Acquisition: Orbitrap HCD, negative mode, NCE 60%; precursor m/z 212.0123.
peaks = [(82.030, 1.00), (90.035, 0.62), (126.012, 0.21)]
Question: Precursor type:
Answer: [M-H]-
Question: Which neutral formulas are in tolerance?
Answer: C9H8ClNO3 (+1.4 ppm), C7H10ClF2NS (+2.5 ppm), C5H9F2N3S2 (-4.8 ppm); 8 CHNOPSFCl formulas within 5 ppm
Question: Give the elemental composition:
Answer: C9H8ClNO3
Question: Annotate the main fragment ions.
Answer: 126.012 C6H5ClN-; 90.035 C6H4N-
Question: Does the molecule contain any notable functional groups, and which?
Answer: carboxylic acid; amide; benzene ring; aryl chloride
Question: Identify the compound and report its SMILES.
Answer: CC(=O)Nc1ccc(C(=O)O)c(Cl)c1
